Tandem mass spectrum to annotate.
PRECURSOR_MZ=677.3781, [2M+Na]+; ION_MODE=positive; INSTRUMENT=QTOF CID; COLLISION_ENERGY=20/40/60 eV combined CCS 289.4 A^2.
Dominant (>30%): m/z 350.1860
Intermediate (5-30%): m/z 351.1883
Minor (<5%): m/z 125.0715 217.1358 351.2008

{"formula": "C19H25N3O2", "smiles": "CC(C)c1cc(C(=O)N2CCN(CCc3ccccc3)CC2)no1"}
